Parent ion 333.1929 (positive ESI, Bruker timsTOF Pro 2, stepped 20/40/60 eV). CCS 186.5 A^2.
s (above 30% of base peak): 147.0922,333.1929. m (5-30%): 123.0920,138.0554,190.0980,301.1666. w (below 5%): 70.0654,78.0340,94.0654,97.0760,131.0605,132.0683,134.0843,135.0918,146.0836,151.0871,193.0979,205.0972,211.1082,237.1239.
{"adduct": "[M+H]+", "neutral_mass": "332.1848", "formula": "C17H24N4O3", "fragments": "301.1666 C16H21N4O2+, 211.1082 C10H15N2O3+, 193.0979 C10H13N2O2+, 190.0980 C10H12N3O+, 147.0922 C9H11N2+, 138.0554 C7H8NO2+, 132.0683 C8H8N2+, 123.0920 C7H11N2+", "smiles": "COC1CC(c2nc(C)c(C)[nH]2)N(C(=O)c2cc(C(C)C)on2)C1"}
